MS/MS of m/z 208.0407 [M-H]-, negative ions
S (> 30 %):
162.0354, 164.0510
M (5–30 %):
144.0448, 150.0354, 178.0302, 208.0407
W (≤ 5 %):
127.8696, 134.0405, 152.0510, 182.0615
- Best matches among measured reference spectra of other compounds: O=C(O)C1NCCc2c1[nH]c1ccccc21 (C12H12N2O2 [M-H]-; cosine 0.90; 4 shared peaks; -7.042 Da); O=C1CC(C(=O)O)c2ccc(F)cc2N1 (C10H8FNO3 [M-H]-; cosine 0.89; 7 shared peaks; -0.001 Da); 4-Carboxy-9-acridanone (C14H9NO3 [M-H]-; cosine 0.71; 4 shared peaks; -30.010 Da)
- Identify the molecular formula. C10H8FNO3
- What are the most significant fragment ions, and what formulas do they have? 178.0302 C9H5FNO2-; 164.0510 C9H7FNO-; 162.0354 C9H5FNO-; 150.0354 C8H5FNO-; 144.0448 C9H6NO-
- Loss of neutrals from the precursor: CH2O (formaldehyde) to 178.0302; CO2 (carbon dioxide) to 164.0510; CH2O2 (formic acid (or H2O + CO)) to 162.0354
- Please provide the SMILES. C(=O)(O)c1cc2c(cc1F)NC(=O)CC2
- Compound: 7-fluoro-2-oxo-1,2,3,4-tetrahydroquinoline-6-carboxylic acid
- Which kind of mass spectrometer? Orbitrap ID-X
- Collision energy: NCE 20
